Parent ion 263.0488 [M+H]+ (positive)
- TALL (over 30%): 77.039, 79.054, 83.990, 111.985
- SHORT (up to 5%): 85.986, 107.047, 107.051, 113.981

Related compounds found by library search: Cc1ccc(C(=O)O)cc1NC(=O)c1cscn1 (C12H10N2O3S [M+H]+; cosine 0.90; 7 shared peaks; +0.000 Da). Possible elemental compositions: C7H13F2O6P (-1.0 ppm), C12H10N2O3S (+1.2 ppm), C11H12ClFO4 (+2.7 ppm), C7H10F4N2O2S (+6.2 ppm), C11H13Cl2FN2 (-9.4 ppm); 44 CHNOPSFCl formulas within 10 ppm. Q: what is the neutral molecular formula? C12H10N2O3S. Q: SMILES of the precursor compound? O=C(NC(C(=O)O)c1ccccc1)c1cscn1. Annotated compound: (2S)-2-phenyl-2-[(1,3-thiazol-4-yl)formamido]acetic acid. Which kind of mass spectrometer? Bruker timsTOF Pro 2. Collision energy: 60 eV. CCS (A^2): 152.5.
